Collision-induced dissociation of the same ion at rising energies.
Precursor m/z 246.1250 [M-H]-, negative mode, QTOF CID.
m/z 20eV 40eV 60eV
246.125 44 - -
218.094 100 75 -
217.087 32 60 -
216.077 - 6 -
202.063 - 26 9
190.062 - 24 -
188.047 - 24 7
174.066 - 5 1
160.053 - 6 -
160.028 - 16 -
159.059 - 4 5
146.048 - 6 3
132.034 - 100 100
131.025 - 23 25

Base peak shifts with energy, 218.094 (C11H12N3O2-) first, then 132.034 (C7H4N2O-) at the top of the ramp.
Question: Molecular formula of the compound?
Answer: C13H17N3O2
Question: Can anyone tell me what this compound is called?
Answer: 2-ethoxy-N-ethyl-N-methyl-1H-1,3-benzodiazole-5-carboxamide
Question: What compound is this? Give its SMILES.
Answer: c1(OCC)nc2cc(C(=O)N(C)CC)ccc2[nH]1
